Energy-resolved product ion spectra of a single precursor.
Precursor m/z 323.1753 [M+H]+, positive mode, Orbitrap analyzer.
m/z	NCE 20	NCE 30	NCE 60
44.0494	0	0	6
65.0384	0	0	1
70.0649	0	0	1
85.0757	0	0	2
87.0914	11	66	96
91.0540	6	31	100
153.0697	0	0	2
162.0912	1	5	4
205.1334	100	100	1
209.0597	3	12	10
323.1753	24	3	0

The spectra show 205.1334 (C12H17N2O+) as the strongest signal at low energy, with 91.0540 (C7H7+) taking its place at high energy.
1. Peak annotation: 205.1334 C12H17N2O+; 91.0540 C7H7+; 87.0914 C4H11N2+
2. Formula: C20H22N2O2
3. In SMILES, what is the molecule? O=C(Cc1ccccc1)N1CCN(C(=O)Cc2ccccc2)CC1
4. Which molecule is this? 1,4-bis(phenylacetyl)piperazine
